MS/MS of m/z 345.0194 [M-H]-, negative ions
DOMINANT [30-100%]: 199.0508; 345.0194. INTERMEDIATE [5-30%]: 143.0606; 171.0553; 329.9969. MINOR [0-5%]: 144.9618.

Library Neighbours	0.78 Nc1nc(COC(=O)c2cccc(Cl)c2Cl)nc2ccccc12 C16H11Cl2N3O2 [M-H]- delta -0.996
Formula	C17H12Cl2N2O2
Smiles	Cc1nc2ccccc2nc1OCC(=O)c1ccc(Cl)c(Cl)c1
Instrument	Orbitrap ID-X
Collision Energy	stepped or merged NCE 20/30/60
